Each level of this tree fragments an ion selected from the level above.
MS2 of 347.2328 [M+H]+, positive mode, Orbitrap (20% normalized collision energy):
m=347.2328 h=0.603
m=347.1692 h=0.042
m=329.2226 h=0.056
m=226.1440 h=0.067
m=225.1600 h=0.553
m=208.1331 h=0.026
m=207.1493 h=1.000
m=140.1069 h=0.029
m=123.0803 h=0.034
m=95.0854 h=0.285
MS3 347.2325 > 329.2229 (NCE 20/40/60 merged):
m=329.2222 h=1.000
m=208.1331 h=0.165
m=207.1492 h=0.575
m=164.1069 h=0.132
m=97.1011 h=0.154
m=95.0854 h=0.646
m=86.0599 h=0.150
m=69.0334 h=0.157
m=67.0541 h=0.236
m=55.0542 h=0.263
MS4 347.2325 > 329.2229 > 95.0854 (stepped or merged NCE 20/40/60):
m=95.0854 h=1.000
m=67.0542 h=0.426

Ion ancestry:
C20H31N2O3+ -(H2O)-> C20H29N2O2+ -(C13H18N2O2)-> C7H11+
formula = C20H30N2O3
smiles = C1OCC(NC(=O)C2CCC=CCC2)C1NC(=O)C1CCC=CCC1
